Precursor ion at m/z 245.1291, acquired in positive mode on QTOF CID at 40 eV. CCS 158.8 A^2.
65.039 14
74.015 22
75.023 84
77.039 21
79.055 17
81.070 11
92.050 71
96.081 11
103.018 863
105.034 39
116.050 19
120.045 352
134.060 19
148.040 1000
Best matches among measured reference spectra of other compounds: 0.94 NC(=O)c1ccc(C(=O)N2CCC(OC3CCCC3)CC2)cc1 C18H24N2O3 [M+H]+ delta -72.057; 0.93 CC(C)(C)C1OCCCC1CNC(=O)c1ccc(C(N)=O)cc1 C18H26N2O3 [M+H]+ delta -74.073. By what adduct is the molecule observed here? [M+H]+. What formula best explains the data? C14H16N2O2. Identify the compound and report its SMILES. C1CN(C(=O)c2ccc(C(N)=O)cc2)CCC1=C.
